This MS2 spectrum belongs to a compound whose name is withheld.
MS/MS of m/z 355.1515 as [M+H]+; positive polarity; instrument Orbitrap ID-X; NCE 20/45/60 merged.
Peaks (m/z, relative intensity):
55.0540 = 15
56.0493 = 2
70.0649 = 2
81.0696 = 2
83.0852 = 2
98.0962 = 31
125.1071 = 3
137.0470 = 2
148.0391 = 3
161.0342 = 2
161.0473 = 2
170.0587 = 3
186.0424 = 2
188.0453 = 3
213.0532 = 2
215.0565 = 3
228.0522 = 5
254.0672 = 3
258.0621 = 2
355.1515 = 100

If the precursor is [M+H]+, then M = 355.1515 - 1.0073 = 354.1442 Da.
Neutral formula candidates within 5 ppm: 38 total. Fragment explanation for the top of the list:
C17H18N6O3 +0.5 ppm, 100%
C12H19ClN10O +2.9 ppm, 100%
C11H19N10O2P +3.4 ppm, 95%
Fragment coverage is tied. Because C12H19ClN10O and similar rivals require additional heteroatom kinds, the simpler C17H18N6O3 is chosen (+0.5 ppm; RDBE 12).
Fragments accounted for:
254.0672 C12H8N5O2+, loss of C5H11NO
228.0522 C10H6N5O2+, loss of C7H13NO
98.0962 C6H12N+, loss of C11H7N5O3
55.0540 C4H7+, loss of C13H12N6O3
Structural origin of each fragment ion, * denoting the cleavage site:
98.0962 *N1CCCC(C)C1
Formula C17H18N6O3 - structure CC1CCCN(c2nc3nonc3nc2Nc2ccc3c(c2)OCO3)C1.
